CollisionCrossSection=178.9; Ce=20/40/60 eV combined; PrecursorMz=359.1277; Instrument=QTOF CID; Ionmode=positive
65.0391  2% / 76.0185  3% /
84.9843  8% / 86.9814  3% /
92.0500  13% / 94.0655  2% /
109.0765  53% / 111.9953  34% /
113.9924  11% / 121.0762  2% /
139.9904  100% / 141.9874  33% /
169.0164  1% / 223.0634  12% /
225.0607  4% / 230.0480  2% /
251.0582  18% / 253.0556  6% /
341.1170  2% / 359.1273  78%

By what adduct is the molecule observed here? [M+H]+. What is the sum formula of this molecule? C18H19ClN4O2. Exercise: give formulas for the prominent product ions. 251.0582 C12H12ClN2O2+, 223.0634 C11H12ClN2O+, 139.9904 C6H3ClNO+, 111.9953 C5H3ClN+, 109.0765 C6H9N2+, 92.0500 C6H6N+. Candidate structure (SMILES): Cc1ccc(NC(=O)C2CCCN(C(=O)c3ccncc3Cl)C2)nc1. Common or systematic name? 1-(3-chloropyridine-4-carbonyl)-N-(5-methylpyridin-2-yl)piperidine-3-carboxamide.
